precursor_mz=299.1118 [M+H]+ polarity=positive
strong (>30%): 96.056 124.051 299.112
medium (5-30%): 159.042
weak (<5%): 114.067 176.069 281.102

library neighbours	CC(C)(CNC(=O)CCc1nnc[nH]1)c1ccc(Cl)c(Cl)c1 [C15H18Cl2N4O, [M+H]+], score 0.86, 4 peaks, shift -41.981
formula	C13H13F3N4O
smiles	C(C(=O)NC(c1ccccc1)C(F)(F)F)c1nc(C)n[nH]1
name	2-(3-methyl-1H-1,2,4-triazol-5-yl)-N-(2,2,2-trifluoro-1-phenylethyl)acetamide
instrument	Bruker timsTOF Pro 2
collision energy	20 eV
ccs	171.3
